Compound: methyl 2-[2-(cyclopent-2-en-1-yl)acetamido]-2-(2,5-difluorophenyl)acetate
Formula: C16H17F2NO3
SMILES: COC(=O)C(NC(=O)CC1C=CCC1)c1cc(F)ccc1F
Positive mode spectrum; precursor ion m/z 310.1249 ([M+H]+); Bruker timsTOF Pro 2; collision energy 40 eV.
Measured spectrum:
**Intense, > 30 %** 142.047; 157.046
**Moderate, 5–30 %** 81.071; 127.036; 185.041
**Faint, ≤ 5 %** 67.055
CCS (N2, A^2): 167.4
